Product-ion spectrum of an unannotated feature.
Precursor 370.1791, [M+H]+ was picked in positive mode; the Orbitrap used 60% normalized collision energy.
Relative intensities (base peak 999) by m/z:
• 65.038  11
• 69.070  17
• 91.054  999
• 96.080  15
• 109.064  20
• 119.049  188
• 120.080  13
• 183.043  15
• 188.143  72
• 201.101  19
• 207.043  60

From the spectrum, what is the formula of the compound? C20H24ClN5
SMILES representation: [nH]1ccc2c(N(C)C3CN(Cc4ccccc4)CCC3C)nc(Cl)nc12
